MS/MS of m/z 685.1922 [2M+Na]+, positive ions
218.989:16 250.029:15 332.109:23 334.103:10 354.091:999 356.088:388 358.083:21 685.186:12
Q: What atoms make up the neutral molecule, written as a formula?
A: C15H22ClNO3S
Q: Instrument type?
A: Bruker timsTOF Pro 2
Q: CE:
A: 20/40/60 eV combined
Q: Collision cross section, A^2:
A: 261.7
